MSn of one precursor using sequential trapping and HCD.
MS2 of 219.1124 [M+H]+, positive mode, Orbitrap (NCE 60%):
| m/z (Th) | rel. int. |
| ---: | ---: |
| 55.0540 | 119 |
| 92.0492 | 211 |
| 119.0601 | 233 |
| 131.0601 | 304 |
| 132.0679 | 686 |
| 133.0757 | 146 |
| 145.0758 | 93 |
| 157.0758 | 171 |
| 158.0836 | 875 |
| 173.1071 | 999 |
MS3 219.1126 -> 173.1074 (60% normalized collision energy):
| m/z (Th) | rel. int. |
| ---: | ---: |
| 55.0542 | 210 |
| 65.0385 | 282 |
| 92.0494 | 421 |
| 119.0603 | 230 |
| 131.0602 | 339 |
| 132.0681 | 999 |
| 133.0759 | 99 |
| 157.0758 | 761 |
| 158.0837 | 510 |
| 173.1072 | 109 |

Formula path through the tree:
C12H15N2O2+ -(CH2O2)-> C11H13N2+
Question: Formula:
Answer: C12H14N2O2
Question: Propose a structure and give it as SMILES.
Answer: CC(C)(Cc1nc2ccccc2[nH]1)C(=O)O
